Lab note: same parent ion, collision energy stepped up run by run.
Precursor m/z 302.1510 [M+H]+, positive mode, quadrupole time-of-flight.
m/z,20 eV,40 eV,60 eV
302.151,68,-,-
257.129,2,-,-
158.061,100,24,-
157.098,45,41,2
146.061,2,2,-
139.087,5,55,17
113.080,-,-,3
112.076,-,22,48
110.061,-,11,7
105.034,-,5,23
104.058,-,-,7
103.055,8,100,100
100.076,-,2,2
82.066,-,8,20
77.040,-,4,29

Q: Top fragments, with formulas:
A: 158.061 C10H8NO+, 157.098 C7H13N2O2+, 139.087 C7H11N2O+, 112.076 C6H10NO+, 110.061 C6H8NO+, 82.066 C5H8N+, 77.040 C6H5+
Q: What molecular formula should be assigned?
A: C16H19N3O3
Q: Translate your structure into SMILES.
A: NC(=O)C1(O)CCCN(Cc2ncc(-c3ccccc3)o2)C1
